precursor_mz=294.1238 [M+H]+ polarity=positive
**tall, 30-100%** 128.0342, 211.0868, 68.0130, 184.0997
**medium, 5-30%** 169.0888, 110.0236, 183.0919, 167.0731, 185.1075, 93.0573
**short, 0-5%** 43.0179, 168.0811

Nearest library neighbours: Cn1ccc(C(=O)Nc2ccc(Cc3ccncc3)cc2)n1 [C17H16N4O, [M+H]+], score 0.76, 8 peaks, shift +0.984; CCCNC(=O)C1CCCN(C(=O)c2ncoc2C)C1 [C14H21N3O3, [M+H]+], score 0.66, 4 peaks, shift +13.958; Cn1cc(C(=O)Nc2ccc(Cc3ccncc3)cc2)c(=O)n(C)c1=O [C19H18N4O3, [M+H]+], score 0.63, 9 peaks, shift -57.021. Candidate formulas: C17H15N3O2 (+0.3 ppm), C9H16F5N3O2 (+0.9 ppm), C11H20ClF4NO (-1.5 ppm); 15 CHNOPSFCl formulas within 5 ppm. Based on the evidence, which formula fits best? C17H15N3O2. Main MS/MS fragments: 211.0868 C13H11N2O+, 184.0997 C12H12N2+, 68.0130 C3H2NO+. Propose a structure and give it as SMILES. Cc1ocnc1C(=O)Nc1ccc(Cc2ccncc2)cc1. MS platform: Orbitrap ID-X. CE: NCE 60.
